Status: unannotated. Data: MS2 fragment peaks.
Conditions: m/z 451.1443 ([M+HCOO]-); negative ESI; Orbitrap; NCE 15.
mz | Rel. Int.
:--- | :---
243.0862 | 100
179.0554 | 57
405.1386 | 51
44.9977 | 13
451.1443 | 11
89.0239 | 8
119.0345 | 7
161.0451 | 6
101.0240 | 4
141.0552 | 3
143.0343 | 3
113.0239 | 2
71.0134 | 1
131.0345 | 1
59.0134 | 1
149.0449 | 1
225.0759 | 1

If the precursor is [M+HCOO]-, then M = 451.1443 - 44.9982 = 406.1461 Da.
79 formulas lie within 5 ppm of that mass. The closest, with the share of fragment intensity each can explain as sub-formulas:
C15H27F4N2O2PS -1.5 ppm, 100%
C17H25F2N2O5P -2.0 ppm, 100%
C18H25ClF2N2O4 -2.4 ppm, 100%
C17H26O11 -3.5 ppm, 100%
Tie-break: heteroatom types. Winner C17H26O11 (-3.5 ppm, RDBE 5); runner-up C17H25F2N2O5P needs more element kinds.
What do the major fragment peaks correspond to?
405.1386 C17H25O11-, loss of formic acid from the adduct (CH2O2)
243.0862 C11H15O6-, loss of C7H12O7
179.0554 C6H11O6-, loss of C12H16O7
161.0451 C6H9O5-, loss of C12H18O8
141.0552 C7H9O3-, loss of C11H18O10
119.0345 C4H7O4-, loss of C14H20O9
101.0240 C4H5O3-, loss of C14H22O10
89.0239 C3H5O3-, loss of C15H22O10
44.9977 CHO2-, loss of C17H26O11
Rough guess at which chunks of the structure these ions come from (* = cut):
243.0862 *OC1OC=C(C(=O)OC)C2CC(O)OC(C)C12
179.0554 *OC1OC(CO)C(O)C(O)C1O
161.0451 *C1OC(CO)C(O)C(O)C1O
119.0345 *OC(CO)C(O)C(*)O
Identified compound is Morroniside; C17H26O11; COC(=O)C1=COC(OC2OC(CO)C(O)C(O)C2O)C2C(C)OC(O)CC12
